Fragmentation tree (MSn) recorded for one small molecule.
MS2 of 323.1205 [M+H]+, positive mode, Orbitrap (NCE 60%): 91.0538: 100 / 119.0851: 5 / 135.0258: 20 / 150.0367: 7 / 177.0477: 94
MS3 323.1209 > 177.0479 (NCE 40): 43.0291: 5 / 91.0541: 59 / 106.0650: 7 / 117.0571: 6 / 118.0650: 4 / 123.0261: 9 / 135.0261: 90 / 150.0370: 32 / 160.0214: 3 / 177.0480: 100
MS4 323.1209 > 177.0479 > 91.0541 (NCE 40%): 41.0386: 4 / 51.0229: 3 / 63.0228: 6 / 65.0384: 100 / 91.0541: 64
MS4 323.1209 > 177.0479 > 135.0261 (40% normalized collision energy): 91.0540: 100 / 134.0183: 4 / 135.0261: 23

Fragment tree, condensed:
C19H19N2OS+ -(C10H10O)-> C9H9N2S+ -(C2H2N2S)-> C7H7+
C19H19N2OS+ -(C10H10O)-> C9H9N2S+ -(CH2N2)-> C8H7S+
Q: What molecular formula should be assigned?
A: C19H18N2OS
Q: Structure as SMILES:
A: CCC(C(=O)Nc1nc(-c2ccccc2)cs1)c1ccccc1
